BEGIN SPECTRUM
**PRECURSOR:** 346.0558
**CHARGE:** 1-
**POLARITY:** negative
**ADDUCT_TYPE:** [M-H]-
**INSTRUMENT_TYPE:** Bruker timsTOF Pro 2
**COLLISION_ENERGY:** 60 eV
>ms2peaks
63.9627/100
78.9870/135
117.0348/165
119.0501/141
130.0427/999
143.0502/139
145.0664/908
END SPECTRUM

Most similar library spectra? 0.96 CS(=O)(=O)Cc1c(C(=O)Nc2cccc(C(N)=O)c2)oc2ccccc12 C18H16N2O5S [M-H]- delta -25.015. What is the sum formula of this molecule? C17H14FNO4S. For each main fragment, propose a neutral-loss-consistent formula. 143.0502 C10H7O-; 130.0427 C9H6O-; 119.0501 C8H7O-; 117.0348 C8H5O-; 78.9870 CH3O2S-. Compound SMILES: CS(=O)(=O)Cc1c(C(=O)Nc2cccc(F)c2)oc2ccccc12.
